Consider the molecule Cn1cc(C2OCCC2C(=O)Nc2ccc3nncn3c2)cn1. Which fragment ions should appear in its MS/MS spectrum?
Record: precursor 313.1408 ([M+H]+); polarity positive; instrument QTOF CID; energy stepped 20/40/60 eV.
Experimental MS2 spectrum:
{161.0464, 1000} / {313.1426, 323} / {134.0360, 137} / {106.0413, 97} / {199.1090, 76} / {116.1084, 45}
{153.1027, 45} / {165.0641, 23} = C8H9N2O2+ / {137.0182, 21} / {199.1158, 21} / {71.0867, 21}
